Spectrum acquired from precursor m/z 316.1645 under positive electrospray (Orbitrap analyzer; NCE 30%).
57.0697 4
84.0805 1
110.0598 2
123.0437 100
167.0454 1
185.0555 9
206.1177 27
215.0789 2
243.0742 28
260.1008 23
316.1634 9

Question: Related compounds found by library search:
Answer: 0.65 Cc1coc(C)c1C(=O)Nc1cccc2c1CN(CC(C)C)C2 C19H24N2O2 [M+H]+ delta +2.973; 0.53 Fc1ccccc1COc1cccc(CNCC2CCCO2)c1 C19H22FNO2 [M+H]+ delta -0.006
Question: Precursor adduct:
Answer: [M+H]+
Question: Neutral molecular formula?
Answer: C17H21N3O3
Question: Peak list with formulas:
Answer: 260.1008 C13H14N3O3+, 243.0742 C13H11N2O3+, 123.0437 C7H7O2+
Question: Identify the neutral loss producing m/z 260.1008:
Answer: C4H8
Question: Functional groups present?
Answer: amide, piperidine, furan
Question: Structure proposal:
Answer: Cc1ccc(OC2CCCN(C(=O)c3cc(C)oc3C)C2)nn1
